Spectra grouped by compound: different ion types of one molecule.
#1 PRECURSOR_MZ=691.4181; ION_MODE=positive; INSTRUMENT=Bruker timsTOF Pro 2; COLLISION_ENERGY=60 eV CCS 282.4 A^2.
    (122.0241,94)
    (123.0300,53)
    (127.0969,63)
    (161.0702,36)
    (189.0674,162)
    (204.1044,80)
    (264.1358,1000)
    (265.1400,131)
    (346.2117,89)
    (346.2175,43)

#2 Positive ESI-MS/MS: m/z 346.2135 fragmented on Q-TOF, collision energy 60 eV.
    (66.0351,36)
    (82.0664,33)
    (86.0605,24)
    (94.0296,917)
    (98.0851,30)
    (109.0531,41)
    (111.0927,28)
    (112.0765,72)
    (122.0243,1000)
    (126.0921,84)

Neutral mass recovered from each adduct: 345.2054 from 691.4181 as [2M+H]+; 345.2062 from 346.2135 as [M+H]+.
1. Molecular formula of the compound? C19H27N3O3
2. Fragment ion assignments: from the [M+H]+ precursor, 126.0921 C7H12NO+, 122.0243 C6H4NO2+, 112.0765 C6H10NO+, 109.0531 C6H7NO+, 94.0296 C5H4NO+
3. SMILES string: CN1CCOC2CN(C(=O)c3ccnc(OC4CCCCC4)c3)CC21
